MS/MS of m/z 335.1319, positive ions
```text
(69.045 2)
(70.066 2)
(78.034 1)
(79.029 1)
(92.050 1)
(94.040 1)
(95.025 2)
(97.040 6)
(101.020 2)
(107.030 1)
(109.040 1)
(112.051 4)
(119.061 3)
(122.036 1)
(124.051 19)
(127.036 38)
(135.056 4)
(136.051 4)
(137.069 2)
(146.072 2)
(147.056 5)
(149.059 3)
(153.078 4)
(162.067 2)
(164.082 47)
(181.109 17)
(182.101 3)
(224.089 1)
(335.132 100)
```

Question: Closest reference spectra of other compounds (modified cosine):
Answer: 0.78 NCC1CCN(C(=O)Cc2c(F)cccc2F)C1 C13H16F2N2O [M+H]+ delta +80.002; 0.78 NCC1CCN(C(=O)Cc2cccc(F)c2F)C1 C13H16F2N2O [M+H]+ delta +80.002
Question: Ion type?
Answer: [M+H]+
Question: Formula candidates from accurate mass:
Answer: C10H24ClFN4O3S (+1.4 ppm), C16H16F2N4O2 (+1.5 ppm), C10H18N6O7 (+2.8 ppm), C21H19ClN2 (+2.8 ppm), C10H21ClF2N4O4 (+8.0 ppm); 68 CHNOPSFCl formulas within 10 ppm
Question: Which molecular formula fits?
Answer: C16H16F2N4O2
Question: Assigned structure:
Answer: C1C(NC(=O)Cc2cccc(F)c2F)CCN1c1ncc[nH]c1=O
Question: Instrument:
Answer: Bruker timsTOF Pro 2
Question: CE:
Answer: 20/40/60 eV combined
Question: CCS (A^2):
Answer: 172.4
